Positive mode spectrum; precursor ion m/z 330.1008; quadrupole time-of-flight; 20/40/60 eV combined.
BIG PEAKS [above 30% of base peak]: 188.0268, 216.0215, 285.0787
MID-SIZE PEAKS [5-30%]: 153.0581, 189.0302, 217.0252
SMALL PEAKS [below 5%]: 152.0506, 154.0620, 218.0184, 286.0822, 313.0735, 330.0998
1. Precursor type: [M+H]+
2. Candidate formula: C17H16ClN3O2
3. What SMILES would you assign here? NC(=O)C1CCCN1C(=O)c1cc(-c2ccccn2)ccc1Cl
4. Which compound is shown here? 1-[2-chloro-5-(pyridin-2-yl)benzoyl]pyrrolidine-2-carboxamide
